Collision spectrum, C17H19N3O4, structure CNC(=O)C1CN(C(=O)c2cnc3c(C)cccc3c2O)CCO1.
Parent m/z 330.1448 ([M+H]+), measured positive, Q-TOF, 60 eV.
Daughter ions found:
130.0658: 100 C9H8N+;
186.0554: 50 C11H8NO2+;
158.0606: 45 C10H8NO+;
103.0548: 29;
142.0658: 19 C10H8N+;
86.0611: 13 C4H8NO+;
77.0392: 12 C6H5+;
128.0501: 5 C9H6N+;
115.0545: 2;
104.0502: 2
Collision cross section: 175.8
